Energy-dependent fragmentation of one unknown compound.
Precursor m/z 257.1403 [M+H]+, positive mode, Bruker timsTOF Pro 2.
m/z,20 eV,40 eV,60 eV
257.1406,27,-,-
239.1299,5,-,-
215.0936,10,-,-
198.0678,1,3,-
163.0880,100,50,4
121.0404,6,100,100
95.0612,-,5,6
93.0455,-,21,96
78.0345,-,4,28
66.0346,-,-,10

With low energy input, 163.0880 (C9H11N2O+) is the prominent product ion; with high energy input, 121.0404 (C6H5N2O+) is.
Question: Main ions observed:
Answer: 215.0936 C11H11N4O+; 163.0880 C9H11N2O+; 121.0404 C6H5N2O+; 93.0455 C5H5N2+; 78.0345 C5H4N+
Question: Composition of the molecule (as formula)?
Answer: C14H16N4O
Question: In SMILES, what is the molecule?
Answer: CC(C)Nc1ccc(C(=O)Nc2ccccn2)cn1
